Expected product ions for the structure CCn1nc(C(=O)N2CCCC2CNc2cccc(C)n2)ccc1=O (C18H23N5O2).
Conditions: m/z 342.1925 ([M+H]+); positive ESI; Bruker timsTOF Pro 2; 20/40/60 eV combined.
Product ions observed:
84.0811 3
92.0497 4
95.0130 26
109.0766 4
121.0764 4
123.0194 3
151.0508 65
206.0928 4
234.1245 49
296.1507 4
324.1826 45
342.1933 100
Collision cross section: 185.3
